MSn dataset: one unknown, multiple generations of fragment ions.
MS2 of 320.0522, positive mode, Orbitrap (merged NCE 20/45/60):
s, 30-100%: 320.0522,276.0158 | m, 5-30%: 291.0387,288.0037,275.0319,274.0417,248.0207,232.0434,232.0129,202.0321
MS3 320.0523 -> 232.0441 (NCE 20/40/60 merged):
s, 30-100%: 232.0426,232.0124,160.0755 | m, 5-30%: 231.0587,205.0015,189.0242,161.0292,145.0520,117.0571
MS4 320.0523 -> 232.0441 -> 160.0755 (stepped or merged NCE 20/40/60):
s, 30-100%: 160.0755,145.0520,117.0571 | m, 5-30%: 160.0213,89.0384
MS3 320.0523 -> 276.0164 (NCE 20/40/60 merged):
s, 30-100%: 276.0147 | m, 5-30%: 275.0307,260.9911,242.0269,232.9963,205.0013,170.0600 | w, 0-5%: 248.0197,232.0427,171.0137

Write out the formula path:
C14H14N3O2S2+ -(CH4N2)-> C13H10NO2S2+
Adduct: [M+H]+
Formula: C14H13N3O2S2
Smiles: O=c1c2sc(-c3cccc(OC)c3)cc2nc(SC)n1N
